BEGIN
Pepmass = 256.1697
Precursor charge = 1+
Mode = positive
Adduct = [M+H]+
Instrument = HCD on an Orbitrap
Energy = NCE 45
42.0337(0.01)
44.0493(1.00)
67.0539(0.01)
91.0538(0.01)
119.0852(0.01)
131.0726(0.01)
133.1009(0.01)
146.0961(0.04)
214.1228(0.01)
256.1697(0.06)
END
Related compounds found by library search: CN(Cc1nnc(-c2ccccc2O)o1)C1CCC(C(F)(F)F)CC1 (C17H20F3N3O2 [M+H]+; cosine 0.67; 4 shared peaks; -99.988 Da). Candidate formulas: C17H21NO (+0.4 ppm), C9H23ClFN5 (-0.7 ppm), C7H19F2N7O (+2.0 ppm), C14H22FNO2 (-4.1 ppm). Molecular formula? C17H21NO.
